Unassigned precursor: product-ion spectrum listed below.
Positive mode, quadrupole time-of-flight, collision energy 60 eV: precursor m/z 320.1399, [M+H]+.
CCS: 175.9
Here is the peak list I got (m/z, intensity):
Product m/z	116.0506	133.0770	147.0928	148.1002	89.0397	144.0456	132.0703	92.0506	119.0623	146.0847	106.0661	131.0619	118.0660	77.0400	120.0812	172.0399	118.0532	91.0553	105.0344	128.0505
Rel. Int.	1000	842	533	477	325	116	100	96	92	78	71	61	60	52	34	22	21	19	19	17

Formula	C19H17N3O2
Smiles	CN1CCN(C(=O)c2coc(-c3ccccc3)n2)c2ccccc21
